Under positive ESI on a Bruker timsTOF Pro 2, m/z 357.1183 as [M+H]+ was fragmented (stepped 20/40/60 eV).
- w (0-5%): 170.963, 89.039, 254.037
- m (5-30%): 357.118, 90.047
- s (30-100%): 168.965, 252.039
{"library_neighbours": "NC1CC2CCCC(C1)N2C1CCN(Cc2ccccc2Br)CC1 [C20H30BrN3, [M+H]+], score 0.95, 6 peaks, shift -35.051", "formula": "C16H25BrN2O2", "fragments": "252.039 C12H15BrN+; 168.965 C7H6Br+; 90.047 C7H6+", "rdbe": "5", "groups": "alcohol; methoxy; secondary amine; tertiary amine; benzene ring; piperidine; aryl bromide", "smiles": "COCC(O)CNC1CCN(Cc2ccccc2Br)CC1"}
